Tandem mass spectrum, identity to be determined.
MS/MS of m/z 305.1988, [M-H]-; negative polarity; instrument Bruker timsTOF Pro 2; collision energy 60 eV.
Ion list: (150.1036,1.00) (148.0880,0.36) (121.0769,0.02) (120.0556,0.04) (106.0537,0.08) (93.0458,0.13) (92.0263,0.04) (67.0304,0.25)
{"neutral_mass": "306.2056", "fragments": "150.1036 C8H12N3-; 148.0880 C8H10N3-; 67.0304 C3H3N2-", "formula": "C16H26N4O2", "smiles": "COC1CCC(NC(=O)N2CCCCC2c2cc[nH]n2)CC1", "name": "N-(4-methoxycyclohexyl)-2-(1H-pyrazol-3-yl)piperidine-1-carboxamide"}
